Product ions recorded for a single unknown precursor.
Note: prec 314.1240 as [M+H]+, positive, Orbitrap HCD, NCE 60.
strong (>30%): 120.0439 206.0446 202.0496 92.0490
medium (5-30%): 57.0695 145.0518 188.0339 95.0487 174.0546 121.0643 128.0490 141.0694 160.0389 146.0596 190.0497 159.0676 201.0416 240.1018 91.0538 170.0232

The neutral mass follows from [M+H]+ as 314.1240 - 1.0073 = 313.1167 Da.
There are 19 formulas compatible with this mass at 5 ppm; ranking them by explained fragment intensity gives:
C15H15N5O3 -2.4 ppm, 84%
C9H16N9O2P +0.8 ppm, 63%
C10H16ClN9O +0.3 ppm, 61%
The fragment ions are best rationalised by C15H15N5O3 (delta -2.4 ppm, RDBE 11).
Explaining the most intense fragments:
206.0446 C11H4N5+, loss of C4H12O3
202.0496 C11H8NO3+, loss of C4H8N4
190.0497 C10H8NO3+, loss of C5H8N4
188.0339 C10H6NO3+, loss of C5H10N4
174.0546 C10H8NO2+, loss of C5H8N4O
160.0389 C9H6NO2+, loss of C6H10N4O
146.0596 C9H8NO+, loss of C6H8N4O2
128.0490 C9H6N+, loss of C6H10N4O3
57.0695 C4H9+, loss of C11H7N5O3; butyl cation
So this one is 1-butyl-4-hydroxy-3-(1H-tetraazol-5-ylcarbonyl)-2(1H)-quinolinone, C15H15N5O3, with SMILES CCCCn1c(=O)c(C(=O)c2nn[nH]n2)c(O)c2ccccc21.
